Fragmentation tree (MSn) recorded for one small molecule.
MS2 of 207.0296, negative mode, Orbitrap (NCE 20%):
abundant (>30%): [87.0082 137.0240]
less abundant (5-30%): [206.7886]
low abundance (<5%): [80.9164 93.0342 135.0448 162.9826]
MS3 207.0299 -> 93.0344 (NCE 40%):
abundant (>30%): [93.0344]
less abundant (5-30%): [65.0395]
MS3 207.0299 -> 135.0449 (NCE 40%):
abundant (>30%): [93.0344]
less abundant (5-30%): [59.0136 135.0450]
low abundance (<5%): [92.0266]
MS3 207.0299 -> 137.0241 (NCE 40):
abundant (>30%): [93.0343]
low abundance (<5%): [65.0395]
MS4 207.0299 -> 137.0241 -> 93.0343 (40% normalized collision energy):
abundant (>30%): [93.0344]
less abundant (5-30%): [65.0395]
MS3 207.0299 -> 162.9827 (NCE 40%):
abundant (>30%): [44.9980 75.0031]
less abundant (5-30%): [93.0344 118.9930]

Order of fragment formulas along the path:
C10H7O5- -(C4H2O4)-> C6H5O-
C10H7O5- -(C2O3)-> C8H7O2-
C10H7O5- -(C3H2O2)-> C7H5O3- -(CO2)-> C6H5O-
- How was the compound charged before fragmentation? [M-H]-
- Which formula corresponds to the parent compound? C10H8O5
- Structure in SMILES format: CC(=O)C(=O)Oc1ccccc1C(=O)O
